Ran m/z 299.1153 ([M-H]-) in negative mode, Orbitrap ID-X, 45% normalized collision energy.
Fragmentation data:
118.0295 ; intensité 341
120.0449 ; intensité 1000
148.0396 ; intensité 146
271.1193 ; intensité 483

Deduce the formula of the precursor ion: C15H15N4O3-
Label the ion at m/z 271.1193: C14H15N4O2-
Can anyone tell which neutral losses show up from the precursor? CO (carbon monoxide) to 271.1193
So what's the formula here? C15H16N4O3
Identify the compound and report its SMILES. CC(C)n1cc(NC(=O)c2ccc3c(c2)NC(=O)CO3)cn1
